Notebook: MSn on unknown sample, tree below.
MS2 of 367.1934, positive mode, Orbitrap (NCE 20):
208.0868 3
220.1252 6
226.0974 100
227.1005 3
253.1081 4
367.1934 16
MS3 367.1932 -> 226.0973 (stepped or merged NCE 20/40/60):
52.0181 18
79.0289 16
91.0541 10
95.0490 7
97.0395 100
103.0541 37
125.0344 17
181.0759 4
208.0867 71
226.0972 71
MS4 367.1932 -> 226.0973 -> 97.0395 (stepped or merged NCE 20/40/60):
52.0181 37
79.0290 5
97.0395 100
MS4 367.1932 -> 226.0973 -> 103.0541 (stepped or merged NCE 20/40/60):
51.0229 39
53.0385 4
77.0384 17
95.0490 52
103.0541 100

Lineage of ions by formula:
C19H24BN4O3+ -(C6H12BNO2)-> C13H12N3O+ -(C5H5N3O)-> C8H7+
Precursor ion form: [M+H-H2O]+. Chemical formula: C19H25BN4O4. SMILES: CC(C)CC(NC(=O)C(Cc1ccccc1)NC(=O)c1cnccn1)B(O)O. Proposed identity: Bortezomib.
